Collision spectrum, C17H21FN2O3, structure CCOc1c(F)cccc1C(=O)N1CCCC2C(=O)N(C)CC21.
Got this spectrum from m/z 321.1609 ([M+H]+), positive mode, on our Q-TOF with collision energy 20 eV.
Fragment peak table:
139.020/6 C7H4FO2+
139.056/18 C8H8FO+
167.051/100 C9H8FO2+
321.162/15 C17H22FN2O3+
Collision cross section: 171.5
